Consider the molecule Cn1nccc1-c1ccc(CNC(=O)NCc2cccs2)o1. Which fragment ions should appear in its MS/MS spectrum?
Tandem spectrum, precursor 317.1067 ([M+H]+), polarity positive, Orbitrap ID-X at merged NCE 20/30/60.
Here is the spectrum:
ms2 = {79.054: 26, 97.011: (47, "C5H5S+"), 104.049: 21, 106.065: 59, 109.040: (22, "C5H5N2O+"), 118.052: (21, "C7H6N2+"), 119.060: (24, "C7H7N2+"), 120.068: (43, "C7H8N2+"), 121.076: (22, "C7H9N2+"), 133.076: (79, "C8H9N2+"), 134.060: 26, 147.055: (104, "C8H7N2O+"), 148.063: (69, "C8H8N2O+"), 149.071: (215, "C8H9N2O+"), 161.071: (1000, "C9H9N2O+"), 162.079: (53, "C9H10N2O+"), 178.098: (29, "C9H12N3O+"), 204.077: (371, "C10H10N3O2+"), 317.107: (720, "C15H17N4O2S+")}
